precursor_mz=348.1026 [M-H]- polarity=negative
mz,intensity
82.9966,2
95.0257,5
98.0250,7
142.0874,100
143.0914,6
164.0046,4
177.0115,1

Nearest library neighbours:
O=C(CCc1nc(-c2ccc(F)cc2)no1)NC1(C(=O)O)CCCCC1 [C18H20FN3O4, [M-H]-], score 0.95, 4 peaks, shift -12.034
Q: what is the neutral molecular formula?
C16H19N3O4S
RDBE:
9
Best-matching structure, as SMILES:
O=C(CCc1nc(-c2cccs2)no1)NC1(C(=O)O)CCCCC1
Instrument:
Bruker timsTOF Pro 2
Collision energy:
60 eV
Collision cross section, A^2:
190.5
